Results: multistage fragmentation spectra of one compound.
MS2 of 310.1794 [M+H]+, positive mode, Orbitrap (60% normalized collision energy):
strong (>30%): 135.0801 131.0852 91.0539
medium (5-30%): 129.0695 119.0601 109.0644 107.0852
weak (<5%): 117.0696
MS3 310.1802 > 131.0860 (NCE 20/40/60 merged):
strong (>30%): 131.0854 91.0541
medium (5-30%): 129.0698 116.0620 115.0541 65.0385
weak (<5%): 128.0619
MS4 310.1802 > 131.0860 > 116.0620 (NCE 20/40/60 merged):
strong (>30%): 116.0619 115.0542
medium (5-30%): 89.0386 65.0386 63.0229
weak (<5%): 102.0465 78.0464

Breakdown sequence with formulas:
C20H24NO2+ -(C10H13NO2)-> C10H11+ -(CH3)-> C9H8+
Formula	C20H23NO2
Smiles	Cc1cccc(OC(C)C(=O)NC2CCCc3ccccc32)c1
